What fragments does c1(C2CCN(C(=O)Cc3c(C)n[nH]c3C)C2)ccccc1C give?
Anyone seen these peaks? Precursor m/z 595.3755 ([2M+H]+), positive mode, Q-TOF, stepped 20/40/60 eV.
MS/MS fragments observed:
Big peaks (30-100%): 298.1919
Mid-size peaks (5-30%): 109.0764, 162.1285
